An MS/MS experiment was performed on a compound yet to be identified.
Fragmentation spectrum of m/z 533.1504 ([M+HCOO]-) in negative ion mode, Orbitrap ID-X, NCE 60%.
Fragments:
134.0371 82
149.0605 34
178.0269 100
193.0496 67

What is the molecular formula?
C21H28O13
Detected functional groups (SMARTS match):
carboxylic acid, alcohol, methoxy, glycoside, benzene ring
Propose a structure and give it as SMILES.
COc1cc(C=CC(=O)O)ccc1OC1OC(CO)C(O)C(O)C1OC1OCC(O)(CO)C1O
